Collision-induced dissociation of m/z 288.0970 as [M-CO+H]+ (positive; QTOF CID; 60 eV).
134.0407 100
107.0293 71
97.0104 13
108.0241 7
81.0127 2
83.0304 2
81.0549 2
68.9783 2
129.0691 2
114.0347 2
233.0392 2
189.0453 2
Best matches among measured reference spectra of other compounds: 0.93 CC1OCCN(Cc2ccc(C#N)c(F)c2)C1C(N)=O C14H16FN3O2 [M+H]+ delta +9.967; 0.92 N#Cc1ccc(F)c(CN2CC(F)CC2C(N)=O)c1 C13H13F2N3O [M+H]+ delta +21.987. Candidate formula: C16H14FN3OS. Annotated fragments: 134.0407 C8H5FN+; 107.0293 C7H4F+; 97.0104 C5H5S+. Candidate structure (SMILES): N#Cc1ccc(F)c(CN2CCNC(=O)C2c2cccs2)c1.
